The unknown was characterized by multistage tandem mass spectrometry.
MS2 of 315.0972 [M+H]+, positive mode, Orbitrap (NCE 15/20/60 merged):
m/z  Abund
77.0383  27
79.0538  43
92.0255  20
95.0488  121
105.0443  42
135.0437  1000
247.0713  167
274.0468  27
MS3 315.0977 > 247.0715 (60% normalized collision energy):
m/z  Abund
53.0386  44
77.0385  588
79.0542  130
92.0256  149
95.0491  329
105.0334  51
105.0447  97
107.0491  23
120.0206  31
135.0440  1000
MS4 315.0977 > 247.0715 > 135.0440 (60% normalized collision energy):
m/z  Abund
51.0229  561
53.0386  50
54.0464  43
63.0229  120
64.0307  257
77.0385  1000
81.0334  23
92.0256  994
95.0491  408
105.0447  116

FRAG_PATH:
C16H15N2O5+ -(C4H4O)-> C12H11N2O4+ -(C4H4N2O2)-> C8H7O2+
Formula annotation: C16H14N2O5. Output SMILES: O=C(NN1C(=O)C2C3C=CC(O3)C2C1=O)c1ccccc1OC. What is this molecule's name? N-(3,5-dioxo-10-oxa-4-azatricyclo[5.2.1.0~2,6~]dec-8-en-4-yl)-2-methoxybenzamide.
